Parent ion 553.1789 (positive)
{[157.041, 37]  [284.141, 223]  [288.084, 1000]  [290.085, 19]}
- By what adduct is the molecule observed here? [2M+Na]+
- Monoisotopic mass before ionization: 265.0950
- What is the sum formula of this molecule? C13H15NO5
- Annotated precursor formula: C26H30N2NaO10+
- Main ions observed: 288.084 C13H15NNaO5+
- Instrument: Bruker timsTOF Pro 2
- Which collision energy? stepped 20/40/60 eV
- CCS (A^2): 220.6
